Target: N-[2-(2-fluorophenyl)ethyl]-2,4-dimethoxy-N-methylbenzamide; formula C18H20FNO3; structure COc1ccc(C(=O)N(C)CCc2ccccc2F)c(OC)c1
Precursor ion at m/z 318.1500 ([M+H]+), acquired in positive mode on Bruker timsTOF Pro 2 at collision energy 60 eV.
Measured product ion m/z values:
# intense (30-100%)
77.0394,103.0549,107.0136,122.0373,165.0559
# moderate (5-30%)
92.0264,135.0453,150.0320
